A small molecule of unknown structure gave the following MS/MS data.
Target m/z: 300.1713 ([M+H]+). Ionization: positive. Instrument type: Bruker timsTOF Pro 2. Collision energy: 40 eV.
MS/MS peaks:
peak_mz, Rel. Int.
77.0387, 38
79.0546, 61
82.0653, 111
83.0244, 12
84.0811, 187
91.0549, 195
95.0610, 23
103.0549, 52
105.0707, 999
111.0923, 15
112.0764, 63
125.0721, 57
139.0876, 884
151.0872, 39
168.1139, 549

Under [M+H]+, neutral M equals 300.1713 - 1.0073 = 299.1640 Da.
My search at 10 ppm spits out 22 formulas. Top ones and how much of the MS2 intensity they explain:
C14H22FN3O3 -1.7 ppm, 100%
C17H21N3O2 +2.2 ppm, 100%
C15H26NO3P -3.4 ppm, 52%
C10H18FN9O +7.3 ppm, 100%
C14H25N3O2S -9.1 ppm, 100%
Equal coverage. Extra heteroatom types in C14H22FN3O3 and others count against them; C17H21N3O2 stands (+2.2 ppm, RDBE 9).
Assigned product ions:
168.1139 C8H14N3O+, loss of C9H8O
139.0876 C7H11N2O+, loss of C10H11NO
105.0707 C8H9+, loss of C9H13N3O2
91.0549 C7H7+, loss of C10H15N3O2; benzyl/tropylium
84.0811 C5H10N+, loss of C12H12N2O2; tetrahydropyridinium (piperidine type)
Explained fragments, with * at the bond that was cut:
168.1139 *N1CCCC(c2nc(C)no2)C1
105.0707 *CCc1ccccc1
91.0549 *Cc1ccccc1
84.0811 *C1CCCN(*)C1
Compound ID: 1-[3-(3-methyl-1,2,4-oxadiazol-5-yl)piperidin-1-yl]-3-phenylpropan-1-one; molecular formula C17H21N3O2; SMILES Cc1noc(C2CCCN(C(=O)CCc3ccccc3)C2)n1
